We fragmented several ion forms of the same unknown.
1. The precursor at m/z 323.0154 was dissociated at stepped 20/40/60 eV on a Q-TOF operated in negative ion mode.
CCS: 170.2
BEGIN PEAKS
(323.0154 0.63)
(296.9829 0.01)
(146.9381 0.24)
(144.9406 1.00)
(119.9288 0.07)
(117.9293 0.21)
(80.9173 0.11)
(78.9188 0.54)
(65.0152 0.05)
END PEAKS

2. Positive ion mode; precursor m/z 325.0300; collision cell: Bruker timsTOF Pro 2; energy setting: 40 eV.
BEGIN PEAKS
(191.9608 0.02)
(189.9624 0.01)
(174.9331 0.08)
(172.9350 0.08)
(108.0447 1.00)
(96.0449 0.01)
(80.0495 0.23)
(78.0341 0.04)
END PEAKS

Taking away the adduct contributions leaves 324.0227 from 323.0154 as [M-H]-, 324.0227 from 325.0300 as [M+H]+.
Best-fit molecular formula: C12H13BrN4O2
Fragment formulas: from the [M+H]+ precursor, 172.9350 C4H2BrN2O+, 108.0447 C6H6NO+, 80.0495 C5H6N+, 78.0341 C5H4N+
In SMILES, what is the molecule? CCOc1ncccc1CNC(=O)c1[nH]ncc1Br
